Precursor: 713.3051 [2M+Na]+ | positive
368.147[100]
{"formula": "C19H23NO5", "smiles": "O=C(O)C1CCC(C(=O)N(Cc2ccc3c(c2)OCO3)CC2CC2)C1", "name": "rac-(1R,3S)-3-{[(1,3-dioxaindan-5-yl)methyl](cyclopropylmethyl)carbamoyl}cyclopentane-1-carboxylic acid", "instrument": "Bruker timsTOF Pro 2", "collision_energy": "40 eV", "ccs": "262.2"}
